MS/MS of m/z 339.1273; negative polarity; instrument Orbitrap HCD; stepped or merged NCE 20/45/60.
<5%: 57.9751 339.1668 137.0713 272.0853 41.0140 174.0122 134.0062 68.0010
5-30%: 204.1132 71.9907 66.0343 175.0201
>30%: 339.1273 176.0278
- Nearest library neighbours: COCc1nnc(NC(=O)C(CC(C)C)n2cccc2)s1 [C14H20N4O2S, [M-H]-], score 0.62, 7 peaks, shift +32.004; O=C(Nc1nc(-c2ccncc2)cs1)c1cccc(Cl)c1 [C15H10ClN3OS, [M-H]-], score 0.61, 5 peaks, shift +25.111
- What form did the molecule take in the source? [M-H]-
- Candidate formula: C18H20N4OS
- Product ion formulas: 66.0343 C4H4N-
- Functional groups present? amide, pyridine, thiazole
- Best-matching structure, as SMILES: CC(C)CC(C(=O)Nc1nc(-c2cccnc2)cs1)n1cccc1
